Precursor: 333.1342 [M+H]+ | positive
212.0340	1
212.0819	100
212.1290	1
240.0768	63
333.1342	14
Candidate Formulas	C19H16N4O2 (-1.2 ppm), C14H17ClN8 (+1.4 ppm), C18H20O6 (+2.8 ppm), C12H13FN10O (+3.4 ppm), C16H22F2O3S (+3.5 ppm); 36 CHNOPSFCl formulas within 5 ppm
Formula	C19H16N4O2
Smiles	C(C(=O)Nc1ccccc1)n1[nH]c2c(cnc3ccc(C)cc32)c1=O
Name	2-{8-METHYL-3-OXO-2H,3H,5H-PYRAZOLO[4,3-C]QUINOLIN-2-YL}-N-PHENYLACETAMIDE
Instrument	Orbitrap ID-X
Collision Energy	NCE 20
